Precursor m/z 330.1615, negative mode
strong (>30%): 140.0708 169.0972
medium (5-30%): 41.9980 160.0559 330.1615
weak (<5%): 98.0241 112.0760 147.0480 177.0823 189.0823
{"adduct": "[M-H]-", "formula": "C18H22FN3O2", "groups": "amide; lactam; benzene ring; indole; aryl fluoride", "smiles": "CC(C)NC(=O)C1CC(=O)N(CCc2c[nH]c3ccc(F)cc23)C1", "instrument": "Orbitrap ID-X", "collision_energy": "45% (normalized)"}
